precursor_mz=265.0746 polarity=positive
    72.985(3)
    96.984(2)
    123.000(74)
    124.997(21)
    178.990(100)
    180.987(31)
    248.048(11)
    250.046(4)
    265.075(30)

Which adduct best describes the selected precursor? [M+H]+
Empirical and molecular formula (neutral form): C13H13ClN2O2
Assigned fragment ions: 248.048 C13H11ClNO2+; 178.990 C9H4ClO2+; 123.000 C7H4Cl+
Detected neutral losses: H3N (ammonia) to 248.048
Candidate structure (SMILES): NC1CCN(C(=O)c2cc3cccc(Cl)c3o2)C1
Name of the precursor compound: 1-(7-chloro-1-benzofuran-2-carbonyl)pyrrolidin-3-amine
Which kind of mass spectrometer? Bruker timsTOF Pro 2
CE: 20/40/60 eV combined
CCS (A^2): 157.9
